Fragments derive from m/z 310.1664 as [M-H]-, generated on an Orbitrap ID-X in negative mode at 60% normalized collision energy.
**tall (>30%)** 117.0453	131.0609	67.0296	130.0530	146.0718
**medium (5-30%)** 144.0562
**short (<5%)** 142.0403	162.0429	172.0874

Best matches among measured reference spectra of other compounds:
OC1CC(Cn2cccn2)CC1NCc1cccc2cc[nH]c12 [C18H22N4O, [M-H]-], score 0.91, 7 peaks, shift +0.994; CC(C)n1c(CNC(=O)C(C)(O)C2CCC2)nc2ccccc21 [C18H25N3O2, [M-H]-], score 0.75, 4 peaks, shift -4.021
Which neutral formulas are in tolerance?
C9H25N7O3S (-0.9 ppm), C12H21F4N5 (+1.2 ppm), C16H25NO5 (+1.3 ppm), C17H21N5O (-3.0 ppm), C10H26N5O4P (+4.6 ppm); 10 CHNOPSFCl formulas within 5 ppm
From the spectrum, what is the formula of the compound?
C17H21N5O
What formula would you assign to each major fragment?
146.0718 C8H8N3-, 144.0562 C8H6N3-, 131.0609 C8H7N2-, 130.0530 C8H6N2-, 117.0453 C7H5N2-, 67.0296 C3H3N2-
Unsaturation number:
10
Which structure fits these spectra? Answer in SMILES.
OC1CC(Cn2cccn2)CC1NCc1cccc2cn[nH]c12
What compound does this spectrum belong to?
rac-(1R,2R)-2-{[(1H-indazol-7-yl)methyl]amino}-4-[(1H-pyrazol-1-yl)methyl]cyclopentan-1-ol
